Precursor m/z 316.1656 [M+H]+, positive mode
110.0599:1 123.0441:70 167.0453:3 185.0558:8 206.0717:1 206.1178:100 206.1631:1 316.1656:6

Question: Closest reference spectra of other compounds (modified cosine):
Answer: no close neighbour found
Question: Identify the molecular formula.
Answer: C17H21N3O3
Question: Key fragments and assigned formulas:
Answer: 206.1178 C12H16NO2+, 123.0441 C7H7O2+
Question: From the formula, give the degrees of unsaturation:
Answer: 9
Question: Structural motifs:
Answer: amide, piperidine, furan
Question: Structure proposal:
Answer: Cc1ccc(OC2CCCN(C(=O)c3cc(C)oc3C)C2)nn1
Question: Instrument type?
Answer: Orbitrap ID-X
Question: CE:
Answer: NCE 20
